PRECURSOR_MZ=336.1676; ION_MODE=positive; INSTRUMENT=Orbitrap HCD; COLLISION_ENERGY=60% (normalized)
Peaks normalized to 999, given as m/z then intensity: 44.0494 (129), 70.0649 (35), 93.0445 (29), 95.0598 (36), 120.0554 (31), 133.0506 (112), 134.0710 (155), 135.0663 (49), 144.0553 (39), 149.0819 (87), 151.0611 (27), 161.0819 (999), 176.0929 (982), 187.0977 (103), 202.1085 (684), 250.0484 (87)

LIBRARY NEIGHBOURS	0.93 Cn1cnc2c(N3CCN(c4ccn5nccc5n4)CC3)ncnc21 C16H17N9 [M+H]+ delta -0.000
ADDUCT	[M+H]+
FORMULA	C16H17N9
PRECURSOR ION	C16H18N9+
FRAGMENTS	202.1085 C10H12N5+, 176.0929 C8H10N5+, 161.0819 C8H9N4+
GROUPS	piperazine, imidazole, pyrimidine
SMILES	Cn1cnc2c(N3CCN(c4ncnc5cc[nH]c45)CC3)ncnc21
